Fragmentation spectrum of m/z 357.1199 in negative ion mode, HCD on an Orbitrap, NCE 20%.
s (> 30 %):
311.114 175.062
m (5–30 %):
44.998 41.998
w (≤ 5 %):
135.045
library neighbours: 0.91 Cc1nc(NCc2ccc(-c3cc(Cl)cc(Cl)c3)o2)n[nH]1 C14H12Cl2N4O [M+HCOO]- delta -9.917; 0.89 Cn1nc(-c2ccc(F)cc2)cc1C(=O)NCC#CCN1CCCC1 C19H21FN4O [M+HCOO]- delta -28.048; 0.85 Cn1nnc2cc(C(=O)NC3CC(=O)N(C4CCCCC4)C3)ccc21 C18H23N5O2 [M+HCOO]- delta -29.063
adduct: [M+HCOO]-
candidate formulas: C12H20F3N2O2P (+0.8 ppm), C16H16N4O3 (-1.7 ppm), C16H19ClF2N2 (+3.9 ppm), C9H22ClN6O2P (-4.3 ppm); 23 CHNOPSFCl formulas within 5 ppm
formula: C16H16N4O3
fragments: 311.114 C16H15N4O3-; 44.998 CHO2-; 41.998 CNO-
diagnostic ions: 41.998 = cyanate
smiles: O=C(Cc1ccc2c(c1)OCO2)N1CC(Nc2ccncn2)C1
